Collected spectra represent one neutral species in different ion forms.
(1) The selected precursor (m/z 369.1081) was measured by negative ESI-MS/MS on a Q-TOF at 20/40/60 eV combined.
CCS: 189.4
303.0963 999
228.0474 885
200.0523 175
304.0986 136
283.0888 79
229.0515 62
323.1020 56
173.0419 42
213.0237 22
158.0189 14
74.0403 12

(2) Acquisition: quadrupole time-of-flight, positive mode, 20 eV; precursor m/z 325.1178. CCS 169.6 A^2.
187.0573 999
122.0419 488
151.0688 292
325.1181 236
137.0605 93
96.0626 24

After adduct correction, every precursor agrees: 324.1099 from 369.1081 as [M+HCOO]-; 324.1105 from 325.1178 as [M+H]+.
{"formula": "C13H16F4N2O3", "fragments": "from the [M+H]+ precursor, 151.0688 C5H9F2N2O+, 122.0419 C4H6F2NO+", "smiles": "COc1cc(CNC(=O)N(C)CC(F)F)ccc1OC(F)F", "name": "3-(2,2-difluoroethyl)-1-{[4-(difluoromethoxy)-3-methoxyphenyl]methyl}-3-methylurea"}
